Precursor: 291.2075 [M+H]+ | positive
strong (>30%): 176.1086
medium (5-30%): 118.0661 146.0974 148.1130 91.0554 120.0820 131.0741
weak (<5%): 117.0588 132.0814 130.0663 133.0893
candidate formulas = C17H26N2O2 (+2.7 ppm), C15H31O3P (-3.0 ppm), C16H31ClO2 (-3.6 ppm); 9 CHNOPSFCl formulas within 10 ppm
formula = C17H26N2O2
groups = alcohol, secondary amine, aniline nitrogen, benzene ring, morpholine
smiles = OC1CCC(NCc2ccccc2N2CCOCC2)CC1
instrument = Bruker timsTOF Pro 2
collision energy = 20/40/60 eV combined
ccs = 170.6
